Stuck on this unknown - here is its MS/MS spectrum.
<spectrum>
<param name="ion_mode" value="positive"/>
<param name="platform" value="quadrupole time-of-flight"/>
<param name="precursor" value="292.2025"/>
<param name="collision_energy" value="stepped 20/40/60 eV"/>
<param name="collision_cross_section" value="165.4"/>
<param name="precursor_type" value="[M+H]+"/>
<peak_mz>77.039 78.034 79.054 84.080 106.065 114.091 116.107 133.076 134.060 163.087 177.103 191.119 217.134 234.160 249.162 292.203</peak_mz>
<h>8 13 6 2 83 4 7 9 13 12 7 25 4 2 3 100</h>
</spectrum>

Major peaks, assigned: 191.119 C11H15N2O+, 134.060 C8H8NO+, 106.065 C7H8N+
Single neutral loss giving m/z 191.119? C5H11NO
Neutral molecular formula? C16H25N3O2
Enter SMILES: C1CCN(C(=O)c2ncccc2CC)CCN1C(C)CO
